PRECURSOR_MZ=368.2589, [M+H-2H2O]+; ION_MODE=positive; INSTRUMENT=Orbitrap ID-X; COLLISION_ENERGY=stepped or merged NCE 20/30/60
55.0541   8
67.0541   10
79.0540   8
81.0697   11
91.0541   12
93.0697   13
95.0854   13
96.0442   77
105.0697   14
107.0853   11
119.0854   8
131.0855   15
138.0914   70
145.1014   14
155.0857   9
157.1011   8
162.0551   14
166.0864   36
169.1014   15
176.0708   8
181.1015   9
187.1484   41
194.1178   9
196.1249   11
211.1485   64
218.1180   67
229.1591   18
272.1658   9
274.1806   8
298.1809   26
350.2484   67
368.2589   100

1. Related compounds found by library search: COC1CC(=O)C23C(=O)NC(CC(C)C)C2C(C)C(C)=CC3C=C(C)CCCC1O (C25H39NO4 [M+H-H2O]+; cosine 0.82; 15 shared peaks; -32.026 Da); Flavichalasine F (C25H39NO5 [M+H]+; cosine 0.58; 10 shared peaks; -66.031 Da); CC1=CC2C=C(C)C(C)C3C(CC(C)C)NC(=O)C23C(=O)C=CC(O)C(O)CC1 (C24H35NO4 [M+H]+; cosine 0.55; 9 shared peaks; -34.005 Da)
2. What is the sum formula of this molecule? C24H37NO4
3. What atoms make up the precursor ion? C24H34NO2+
4. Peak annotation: 218.1180 C13H16NO2+, 211.1485 C16H19+, 96.0442 C5H6NO+
5. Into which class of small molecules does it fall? Organoheterocyclic compounds > Isoindoles and derivatives > Isoindolines
6. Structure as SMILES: COC1CC(=O)C23C(=O)NC(CC(C)C)C2C(C)C(C)=CC3C=C(C)CCC1O
